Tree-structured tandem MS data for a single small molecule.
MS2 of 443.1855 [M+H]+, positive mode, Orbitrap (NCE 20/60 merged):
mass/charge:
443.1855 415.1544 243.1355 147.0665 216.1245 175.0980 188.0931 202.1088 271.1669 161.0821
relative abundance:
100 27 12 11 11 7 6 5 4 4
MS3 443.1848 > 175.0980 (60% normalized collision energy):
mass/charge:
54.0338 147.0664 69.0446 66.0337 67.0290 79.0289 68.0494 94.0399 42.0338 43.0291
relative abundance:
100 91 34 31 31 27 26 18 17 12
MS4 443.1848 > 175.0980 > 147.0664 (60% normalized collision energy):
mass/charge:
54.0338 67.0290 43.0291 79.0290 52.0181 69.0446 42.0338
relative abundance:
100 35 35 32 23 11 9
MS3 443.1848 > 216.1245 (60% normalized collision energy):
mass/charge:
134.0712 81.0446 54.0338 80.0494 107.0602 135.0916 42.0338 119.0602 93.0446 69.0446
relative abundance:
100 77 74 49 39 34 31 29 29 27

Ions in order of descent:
C21H27N6O3S+ -(C12H16N2O3S)-> C9H11N4+ -(C2H4)-> C7H7N4+
C21H27N6O3S+ -(C10H13NO3S)-> C11H14N5+
{"formula": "C21H26N6O3S", "smiles": "c1ccc(OC)c(S(=O)(=O)N2CCCN(c3ccc4nnc(C5CCC5)n4n3)CC2)c1"}
